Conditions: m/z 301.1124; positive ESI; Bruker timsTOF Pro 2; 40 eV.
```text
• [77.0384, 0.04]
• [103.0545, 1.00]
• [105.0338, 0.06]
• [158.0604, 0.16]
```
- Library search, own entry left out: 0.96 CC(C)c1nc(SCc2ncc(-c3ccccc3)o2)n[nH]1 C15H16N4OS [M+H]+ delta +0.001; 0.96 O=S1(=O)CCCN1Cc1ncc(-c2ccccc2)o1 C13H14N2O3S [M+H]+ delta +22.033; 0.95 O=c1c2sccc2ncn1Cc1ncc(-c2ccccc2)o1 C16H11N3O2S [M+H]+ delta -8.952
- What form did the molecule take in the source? [M+H]+
- Possible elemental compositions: C15H16N4OS (+2.1 ppm), C11H24O5S2 (-4.6 ppm), C11H22ClFN2O2S (-7.8 ppm); 41 CHNOPSFCl formulas within 10 ppm
- What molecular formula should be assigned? C15H16N4OS
- Formula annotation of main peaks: 158.0604 C10H8NO+, 77.0384 C6H5+
- The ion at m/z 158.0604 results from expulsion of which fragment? C5H9N3S
- SMILES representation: CCc1nnc(SCc2ncc(-c3ccccc3)o2)n1C
